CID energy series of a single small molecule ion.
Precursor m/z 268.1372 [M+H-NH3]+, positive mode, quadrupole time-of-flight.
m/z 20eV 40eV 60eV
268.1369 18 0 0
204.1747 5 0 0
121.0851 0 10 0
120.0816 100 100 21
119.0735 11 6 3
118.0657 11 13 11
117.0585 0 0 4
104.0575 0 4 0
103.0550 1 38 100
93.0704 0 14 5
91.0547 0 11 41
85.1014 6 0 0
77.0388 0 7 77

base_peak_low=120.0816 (C8H10N+); base_peak_high=103.0550 (C8H7+)
{"formula": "C14H24N2O2S", "smiles": "CC(C)(C)CCS(=O)(=O)NCC(N)c1ccccc1"}
